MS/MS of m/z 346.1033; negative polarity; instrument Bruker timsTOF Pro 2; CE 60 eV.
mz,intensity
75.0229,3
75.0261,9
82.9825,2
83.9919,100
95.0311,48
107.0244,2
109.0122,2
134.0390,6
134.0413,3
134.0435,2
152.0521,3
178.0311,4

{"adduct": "[M-H]-", "candidate_formulas": "C17H18FN3O2S (+0.6 ppm), C13H21ClF3NO4 (-1.6 ppm), C15H20F2NO4P (+2.2 ppm); 79 CHNOPSFCl formulas within 10 ppm", "formula": "C17H18FN3O2S", "fragments": "178.0311 C9H5FNO2-; 95.0311 C6H4F-; 75.0229 C6H3-", "smiles": "O=C(CNC(=O)c1cccc(F)c1)NC1(c2nccs2)CCCC1"}
